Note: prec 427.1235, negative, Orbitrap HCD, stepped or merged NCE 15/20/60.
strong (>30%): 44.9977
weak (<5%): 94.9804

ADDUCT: [M+HCOO]-
FORMULA: C17H17F3N4O3
SMILES: O=C(c1cn(-c2cccc(C(F)(F)F)c2)nn1)N1CCOCC12CCOC2
